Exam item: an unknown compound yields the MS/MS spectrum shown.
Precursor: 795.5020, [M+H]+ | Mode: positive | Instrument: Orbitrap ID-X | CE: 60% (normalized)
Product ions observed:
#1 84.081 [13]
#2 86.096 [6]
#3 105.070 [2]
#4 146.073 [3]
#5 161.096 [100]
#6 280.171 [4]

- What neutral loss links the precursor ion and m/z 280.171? C24H45N5O7
- Diagnostic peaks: 86.096 = leucine/isoleucine immonium
- What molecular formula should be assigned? C43H66N6O8
- Top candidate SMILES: CCN(CC)CCCCC(NC(=O)C(CC(C)C)NC(=O)C(C)NC(=O)C(Cc1ccccc1)NC(=O)c1ccc(C(C)(C)C)cc1)C(=O)NC(CO)C(=O)OC
